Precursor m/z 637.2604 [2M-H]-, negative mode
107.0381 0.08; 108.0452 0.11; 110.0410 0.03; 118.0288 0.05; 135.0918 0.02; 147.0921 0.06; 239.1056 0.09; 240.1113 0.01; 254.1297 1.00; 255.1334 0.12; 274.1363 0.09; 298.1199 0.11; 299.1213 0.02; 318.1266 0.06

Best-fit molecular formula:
C16H18FN3O3
Calculate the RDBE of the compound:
9
Tentative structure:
Cc1nn(C)c(C)c1C(C)C(=O)Nc1cc(C(=O)O)ccc1F
Instrument:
Bruker timsTOF Pro 2
Energy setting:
60 eV
CCS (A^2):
237.7
